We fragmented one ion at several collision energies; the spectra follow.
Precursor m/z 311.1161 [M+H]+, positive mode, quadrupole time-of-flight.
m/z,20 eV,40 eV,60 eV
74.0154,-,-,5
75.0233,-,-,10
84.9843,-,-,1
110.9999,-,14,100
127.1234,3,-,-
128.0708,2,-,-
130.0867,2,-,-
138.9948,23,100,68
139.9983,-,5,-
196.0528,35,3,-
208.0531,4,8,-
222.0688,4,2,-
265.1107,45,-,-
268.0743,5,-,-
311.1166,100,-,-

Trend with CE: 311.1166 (C15H20ClN2O3+) dominant early, 110.9999 (C6H4Cl+) dominant late.
{"fragments": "265.1107 C14H18ClN2O+; 196.0528 C10H11ClNO+; 138.9948 C7H4ClO+; 110.9999 C6H4Cl+", "formula": "C15H19ClN2O3", "smiles": "CC(C(=O)O)N1CCCN(C(=O)c2ccccc2Cl)CC1", "name": "2-[4-(2-chlorobenzoyl)-1,4-diazepan-1-yl]propanoic acid"}
